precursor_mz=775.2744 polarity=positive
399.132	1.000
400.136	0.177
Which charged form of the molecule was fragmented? [2M+Na]+
Top-ranked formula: C22H20N2O4
Major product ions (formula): 399.132 C22H20N2NaO4+
Instrument: Bruker timsTOF Pro 2
Collision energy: stepped 20/40/60 eV
CCS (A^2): 260.0
